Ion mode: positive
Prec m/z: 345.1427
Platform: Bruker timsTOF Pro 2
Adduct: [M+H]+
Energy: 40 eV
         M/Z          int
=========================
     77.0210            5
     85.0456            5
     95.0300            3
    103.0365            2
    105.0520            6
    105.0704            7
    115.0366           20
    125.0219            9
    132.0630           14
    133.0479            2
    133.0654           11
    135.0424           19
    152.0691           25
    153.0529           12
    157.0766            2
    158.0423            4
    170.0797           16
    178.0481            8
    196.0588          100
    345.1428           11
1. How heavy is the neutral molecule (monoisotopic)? 344.1348
2. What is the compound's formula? C16H19F3N2O3
3. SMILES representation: O=C(NC1COc2ccccc2C1)N1CCC(O)(C(F)(F)F)CC1
